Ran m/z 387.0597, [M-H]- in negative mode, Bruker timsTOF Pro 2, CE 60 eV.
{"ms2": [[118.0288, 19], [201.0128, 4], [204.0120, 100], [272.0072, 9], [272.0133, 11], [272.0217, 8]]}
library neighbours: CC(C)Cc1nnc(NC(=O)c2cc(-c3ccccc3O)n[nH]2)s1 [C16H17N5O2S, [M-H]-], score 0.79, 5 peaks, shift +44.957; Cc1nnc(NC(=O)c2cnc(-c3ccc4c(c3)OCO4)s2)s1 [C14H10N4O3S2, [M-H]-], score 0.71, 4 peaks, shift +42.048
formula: C17H16N4O3S2
fragments: 204.0120 C10H6NO2S-; 201.0128 C10H5N2OS-
rdbe: 12
groups: amide; benzene ring; thiazole
smiles: CC(C)(C)c1nnc(NC(=O)c2cnc(-c3ccc4c(c3)OCO4)s2)s1
